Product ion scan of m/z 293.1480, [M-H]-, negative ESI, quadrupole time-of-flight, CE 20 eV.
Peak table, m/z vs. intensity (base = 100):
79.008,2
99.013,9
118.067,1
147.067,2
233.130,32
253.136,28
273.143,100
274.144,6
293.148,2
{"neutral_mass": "294.1555", "precursor_ion": "C13H20F3N2O2-", "fragments": "273.143 C13H19F2N2O2-, 253.136 C13H18FN2O2-, 233.130 C13H17N2O2-, 99.013 C4H2FNO-", "neutral_losses": "FH (hydrogen fluoride) to 273.143", "formula": "C13H21F3N2O2", "rdbe": "3", "groups": "amide, alcohol, tertiary amine, pyrrolidine, trifluoromethyl", "smiles": "O=C(CCC(F)(F)F)NC1CCCC1N1CCC(O)C1", "name": "4,4,4-trifluoro-N-[(1R,2S)-2-(3-hydroxypyrrolidin-1-yl)cyclopentyl]butanamide"}
